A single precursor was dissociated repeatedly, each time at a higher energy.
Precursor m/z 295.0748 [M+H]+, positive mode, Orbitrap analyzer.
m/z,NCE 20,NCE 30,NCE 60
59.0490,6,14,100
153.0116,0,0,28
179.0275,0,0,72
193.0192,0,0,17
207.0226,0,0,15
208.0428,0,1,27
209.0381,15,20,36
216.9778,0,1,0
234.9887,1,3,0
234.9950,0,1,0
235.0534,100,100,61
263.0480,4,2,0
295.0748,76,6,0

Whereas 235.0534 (C11H11N2O2S+) is the most intense fragment under gentle conditions, 59.0490 (C3H7O+) prevails under harsh ones.
{"fragments": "235.0534 C11H11N2O2S+; 209.0381 C9H9N2O2S+; 207.0226 C9H7N2O2S+; 193.0192 C9H7NO2S+; 179.0275 C8H7N2OS+; 153.0116 C6H5N2OS+; 59.0490 C3H7O+", "formula": "C13H14N2O4S", "smiles": "COC(C)C(=O)Nc1nc2cc3c(cc2s1)OCCO3"}
